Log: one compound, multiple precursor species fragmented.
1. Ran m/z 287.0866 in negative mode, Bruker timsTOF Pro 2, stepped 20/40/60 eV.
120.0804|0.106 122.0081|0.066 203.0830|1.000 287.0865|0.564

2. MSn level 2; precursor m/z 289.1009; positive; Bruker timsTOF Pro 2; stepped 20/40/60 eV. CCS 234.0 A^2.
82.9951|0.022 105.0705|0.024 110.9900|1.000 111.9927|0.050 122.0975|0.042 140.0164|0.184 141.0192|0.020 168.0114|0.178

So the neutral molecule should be 288.0939 from 287.0866 as [M-H]-; 288.0936 from 289.1009 as [M+H]+.
FORMULA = C15H16N2O2S
FRAGMENTS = from the [M+H]+ precursor, 168.0114 C7H6NO2S+, 140.0164 C6H6NOS+, 122.0975 C8H12N+, 110.9900 C5H3OS+
SMILES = c1(C)cccc(C)c1NC(=O)CNC(=O)c1cccs1
